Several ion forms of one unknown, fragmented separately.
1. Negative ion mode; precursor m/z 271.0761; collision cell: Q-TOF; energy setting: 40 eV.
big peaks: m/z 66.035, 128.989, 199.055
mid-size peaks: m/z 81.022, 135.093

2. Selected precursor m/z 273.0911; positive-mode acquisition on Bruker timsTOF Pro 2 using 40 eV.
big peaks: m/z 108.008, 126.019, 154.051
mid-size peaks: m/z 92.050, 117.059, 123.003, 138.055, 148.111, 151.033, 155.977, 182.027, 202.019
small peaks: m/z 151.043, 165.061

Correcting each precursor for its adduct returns 272.0834 from 271.0761 as [M-H]-; 272.0838 from 273.0911 as [M+H]+.
Which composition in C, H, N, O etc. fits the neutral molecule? C11H16N2O4S. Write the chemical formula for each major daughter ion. from the [M+H]+ precursor, 151.033 C7H7N2S+; 138.055 C7H8NO2+; 123.003 C5H3N2S+; 108.008 C5H2NO2+; 92.050 C6H6N+. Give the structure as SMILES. CCn1cc(S(=O)(=O)NCC2CC2)cc1C(=O)O.
